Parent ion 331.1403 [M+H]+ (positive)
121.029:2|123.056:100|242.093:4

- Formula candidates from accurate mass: C16H18N4O4 (+0.7 ppm), C16H26O3S2 (+2.1 ppm), C13H25ClF2N2OS (-4.2 ppm), C8H23ClN8O2S (-7.0 ppm), C16H18F4N2O (-7.6 ppm); 57 CHNOPSFCl formulas within 10 ppm
- Chemical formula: C16H18N4O4
- What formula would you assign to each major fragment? 242.093 C13H12N3O2+; 123.056 C6H7N2O+
- Please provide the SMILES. O=C(NCCC(=O)O)c1ccc(NC(=O)c2cnn(C)c2C)cc1
- Which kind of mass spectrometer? Bruker timsTOF Pro 2
- Collision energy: 40 eV
- Collision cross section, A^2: 187.9
